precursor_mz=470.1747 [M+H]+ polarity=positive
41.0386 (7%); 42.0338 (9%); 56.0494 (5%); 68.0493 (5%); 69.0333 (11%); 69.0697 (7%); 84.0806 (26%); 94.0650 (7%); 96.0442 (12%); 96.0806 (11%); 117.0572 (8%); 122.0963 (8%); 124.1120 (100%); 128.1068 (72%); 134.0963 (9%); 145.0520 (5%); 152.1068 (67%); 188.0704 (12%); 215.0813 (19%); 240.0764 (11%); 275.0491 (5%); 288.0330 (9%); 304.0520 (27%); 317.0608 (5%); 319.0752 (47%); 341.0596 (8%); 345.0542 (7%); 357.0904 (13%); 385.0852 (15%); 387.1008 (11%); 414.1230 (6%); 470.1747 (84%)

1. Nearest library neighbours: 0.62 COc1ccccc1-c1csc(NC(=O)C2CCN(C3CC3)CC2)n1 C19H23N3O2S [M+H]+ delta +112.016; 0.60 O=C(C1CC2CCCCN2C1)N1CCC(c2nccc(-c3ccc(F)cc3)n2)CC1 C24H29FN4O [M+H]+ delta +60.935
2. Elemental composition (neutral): C24H25ClFN5O2
3. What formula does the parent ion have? C24H26ClFN5O2+
4. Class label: Benzodiazines
5. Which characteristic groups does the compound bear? amide, methoxy, tertiary amine, aniline nitrogen, benzene ring, piperidine, pyrimidine
6. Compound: Dacomitinib
7. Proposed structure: COc1cc2ncnc(Nc3ccc(F)c(Cl)c3)c2cc1NC(=O)C=CCN1CCCCC1
8. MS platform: Orbitrap ID-X, MSn scans merged into one pseudo-MS2
9. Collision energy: stepped or merged NCE 20/40/45/60
